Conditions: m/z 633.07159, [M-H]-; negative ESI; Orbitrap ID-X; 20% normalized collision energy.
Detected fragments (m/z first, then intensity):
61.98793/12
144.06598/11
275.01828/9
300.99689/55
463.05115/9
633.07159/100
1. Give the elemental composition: C27H22O18
2. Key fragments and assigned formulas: 463.05115 C20H15O13-
3. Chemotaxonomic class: Phenylpropanoids and polyketides > Tannins > Hydrolyzable tannins
4. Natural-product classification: Shikimates and Phenylpropanoids; Phenolic acids (C6-C1)
5. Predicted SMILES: O=C(OC1OC2COC(=O)c3cc(O)c(O)c(O)c3-c3c(cc(O)c(O)c3O)C(=O)OC(C2O)C1O)c1cc(O)c(O)c(O)c1
6. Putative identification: Corilagin
7. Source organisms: Geranium thunbergii, Punica granatum and others
